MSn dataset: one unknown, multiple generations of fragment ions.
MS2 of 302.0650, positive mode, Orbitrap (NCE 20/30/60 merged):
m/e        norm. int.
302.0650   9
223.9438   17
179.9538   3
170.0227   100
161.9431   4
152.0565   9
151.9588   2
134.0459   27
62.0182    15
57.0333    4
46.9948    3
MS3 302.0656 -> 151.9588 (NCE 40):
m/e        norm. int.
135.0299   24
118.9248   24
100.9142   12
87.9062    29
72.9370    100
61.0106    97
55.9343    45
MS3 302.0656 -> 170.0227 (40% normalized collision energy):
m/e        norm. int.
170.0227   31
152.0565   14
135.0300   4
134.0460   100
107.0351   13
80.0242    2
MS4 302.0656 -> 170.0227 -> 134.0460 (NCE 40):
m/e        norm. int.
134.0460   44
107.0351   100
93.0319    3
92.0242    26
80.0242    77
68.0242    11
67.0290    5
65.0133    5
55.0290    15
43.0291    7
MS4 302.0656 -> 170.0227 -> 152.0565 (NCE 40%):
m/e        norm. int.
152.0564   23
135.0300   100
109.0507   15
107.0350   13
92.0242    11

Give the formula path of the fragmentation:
C10H13ClN5O4+ -(C5H8O4)-> C5H5ClN5+ -(ClH)-> C5H4N5+
Which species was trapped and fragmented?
[M+H]+
Based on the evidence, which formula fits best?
C10H12ClN5O4
Top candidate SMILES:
Nc1nc(Cl)nc2c1ncn2C1OC(CO)C(O)C1O
Identify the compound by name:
2-Chloroadenosine
